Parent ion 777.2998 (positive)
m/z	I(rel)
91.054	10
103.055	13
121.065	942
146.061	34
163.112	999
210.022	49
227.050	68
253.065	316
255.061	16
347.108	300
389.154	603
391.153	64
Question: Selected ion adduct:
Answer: [2M+H]+
Question: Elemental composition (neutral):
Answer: C20H24N2O4S
Question: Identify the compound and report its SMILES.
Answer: CC(C)Oc1ccc(C(C)NS(=O)(=O)c2ccc3c(c2)C(=O)NCC3)cc1
Question: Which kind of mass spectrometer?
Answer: Bruker timsTOF Pro 2
Question: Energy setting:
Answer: 20/40/60 eV combined
Question: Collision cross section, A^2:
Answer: 265.0
